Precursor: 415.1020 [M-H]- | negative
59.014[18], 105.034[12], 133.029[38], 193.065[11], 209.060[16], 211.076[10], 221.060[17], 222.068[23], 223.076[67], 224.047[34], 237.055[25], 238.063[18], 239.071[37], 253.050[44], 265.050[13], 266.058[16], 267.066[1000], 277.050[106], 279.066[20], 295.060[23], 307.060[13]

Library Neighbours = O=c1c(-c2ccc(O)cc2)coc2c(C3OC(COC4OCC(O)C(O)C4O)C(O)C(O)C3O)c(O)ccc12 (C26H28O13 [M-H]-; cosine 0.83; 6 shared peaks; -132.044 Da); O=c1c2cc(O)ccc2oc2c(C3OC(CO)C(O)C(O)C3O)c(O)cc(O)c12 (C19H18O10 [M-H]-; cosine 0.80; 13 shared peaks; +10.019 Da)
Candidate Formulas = C10H13F5N10O3 (+0.1 ppm), C15H24ClF3N4S2 (+2.3 ppm), C21H20O9 (-3.5 ppm), C15H19ClF2N8S (-4.1 ppm); 115 CHNOPSFCl formulas within 5 ppm
Formula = C21H20O9
Fragments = 277.050 C17H9O4-; 267.066 C16H11O4-; 253.050 C15H9O4-; 223.076 C15H11O2-; 133.029 C8H5O2-
Neutral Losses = C6H10O5 (an anhydrohexose) to 253.050
Class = Phenylpropanoids and polyketides > Isoflavonoids > Isoflavonoid C-glycosides
Smiles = c1cc(O)c(C2OC(CO)C(O)C(O)C2O)c2occ(-c3ccc(O)cc3)c(=O)c12
Name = Puerarin
Main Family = Fabaceae
Instrument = Orbitrap ID-X
Collision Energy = NCE 60%
